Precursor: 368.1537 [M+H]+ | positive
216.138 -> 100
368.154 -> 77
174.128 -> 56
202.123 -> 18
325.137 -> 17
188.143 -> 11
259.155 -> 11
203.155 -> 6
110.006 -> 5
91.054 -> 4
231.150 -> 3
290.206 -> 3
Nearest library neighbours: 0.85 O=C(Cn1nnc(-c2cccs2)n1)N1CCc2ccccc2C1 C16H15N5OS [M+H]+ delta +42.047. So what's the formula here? C19H21N5OS. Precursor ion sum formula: C19H22N5OS+. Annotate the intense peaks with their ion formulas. 216.138 C14H18NO+, 202.123 C13H16NO+, 188.143 C13H18N+, 174.128 C12H16N+, 91.054 C7H7+. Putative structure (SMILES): c1sccc1-c1nnnn1CC(=O)N1CCC(Cc2ccccc2)CC1. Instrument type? Orbitrap ID-X. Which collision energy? NCE 20%.
